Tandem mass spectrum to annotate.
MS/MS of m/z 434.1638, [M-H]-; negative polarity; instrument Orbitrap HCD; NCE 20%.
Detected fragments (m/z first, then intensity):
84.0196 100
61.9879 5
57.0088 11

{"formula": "C23H22FN5O3", "smiles": "Nc1nonc1C(=O)NCCNCc1c(OCc2ccccc2F)ccc2ccccc12"}
